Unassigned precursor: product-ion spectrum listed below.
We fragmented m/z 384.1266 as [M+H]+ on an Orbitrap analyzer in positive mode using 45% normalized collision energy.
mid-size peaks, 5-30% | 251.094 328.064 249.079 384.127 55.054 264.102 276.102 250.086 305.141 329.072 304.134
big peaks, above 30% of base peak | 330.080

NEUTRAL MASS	383.1191
PRECURSOR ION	C21H22NO4S+
FRAGMENTS	330.080 C17H16NO4S+, 328.064 C17H14NO4S+, 251.094 C16H13NO2+
FORMULA	C21H21NO4S
GROUPS	sulfone; benzene ring; pyridine
SMILES	Cn1cc(-c2cc(S(C)(=O)=O)ccc2OCC2CC2)c2ccccc2c1=O
NAME	Trotabresib
